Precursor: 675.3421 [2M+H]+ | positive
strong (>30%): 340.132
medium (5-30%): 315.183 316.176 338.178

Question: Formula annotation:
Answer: C21H23NO3
Question: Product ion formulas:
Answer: 338.178 C21H24NO3+
Question: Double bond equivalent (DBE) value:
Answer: 11
Question: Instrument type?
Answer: Bruker timsTOF Pro 2
Question: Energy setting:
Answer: 20 eV
Question: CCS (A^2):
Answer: 246.4
